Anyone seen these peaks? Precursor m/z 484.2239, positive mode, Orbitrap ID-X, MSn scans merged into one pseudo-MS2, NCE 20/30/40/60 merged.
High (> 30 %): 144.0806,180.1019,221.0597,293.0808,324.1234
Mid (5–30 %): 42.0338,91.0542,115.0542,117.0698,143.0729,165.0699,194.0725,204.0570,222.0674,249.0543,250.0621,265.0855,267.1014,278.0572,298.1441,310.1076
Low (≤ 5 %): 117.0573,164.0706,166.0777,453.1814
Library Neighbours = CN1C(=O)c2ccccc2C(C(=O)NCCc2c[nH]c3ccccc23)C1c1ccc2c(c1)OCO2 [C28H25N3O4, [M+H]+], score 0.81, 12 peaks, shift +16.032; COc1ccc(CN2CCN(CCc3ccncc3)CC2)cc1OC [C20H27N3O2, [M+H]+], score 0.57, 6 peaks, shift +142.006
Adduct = [M+H]+
Formula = C29H29N3O4
Fragments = 324.1234 C19H18NO4+, 293.0808 C18H13O4+, 249.0543 C16H9O3+, 180.1019 C10H14NO2+, 144.0806 C10H10N+
Rdbe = 17
Class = Isoquinolines and derivatives / Isoquinolones and derivatives
Smiles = COc1ccc(C2C(C(=O)NCCc3c[nH]c4ccccc34)c3ccccc3C(=O)N2C)cc1OC
